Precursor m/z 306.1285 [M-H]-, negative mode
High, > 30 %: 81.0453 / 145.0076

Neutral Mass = 307.1354
Formula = C15H21N3O2S
Precursor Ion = C15H20N3O2S-
Fragments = 145.0076 C4H5N2O2S-; 81.0453 C4H5N2-
Name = N-(2,2-dimethyl-1-phenylpropyl)-1-methyl-1H-imidazole-4-sulfonamide
Smiles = c1nc(S(=O)(=O)NC(c2ccccc2)C(C)(C)C)cn1C
Instrument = Bruker timsTOF Pro 2
Collision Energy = 40 eV
Ccs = 167.6
